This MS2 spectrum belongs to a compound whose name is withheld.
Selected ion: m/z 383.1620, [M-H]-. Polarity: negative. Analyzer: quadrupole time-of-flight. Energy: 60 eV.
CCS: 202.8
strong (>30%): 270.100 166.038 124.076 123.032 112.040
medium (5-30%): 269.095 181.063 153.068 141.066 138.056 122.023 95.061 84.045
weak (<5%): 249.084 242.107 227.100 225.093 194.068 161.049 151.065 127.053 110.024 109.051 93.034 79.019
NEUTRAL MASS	384.1685
PRECURSOR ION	C21H23N2O5-
FRAGMENTS	270.100 C15H14N2O3-, 124.076 C7H10NO-, 123.032 C6H5NO2-, 112.040 C5H6NO2-, 84.045 C4H6NO-
FORMULA	C21H24N2O5
RDBE	11
GROUPS	carboxylic acid, amide, lactam, benzene ring, furan
SMILES	Cc1oc(CN(C)C(=O)C2CC(=O)N(CCc3ccccc3)C2)cc1C(=O)O
NAME	2-methyl-5-({N-methyl-1-[5-oxo-1-(2-phenylethyl)pyrrolidin-3-yl]formamido}methyl)furan-3-carboxylic acid
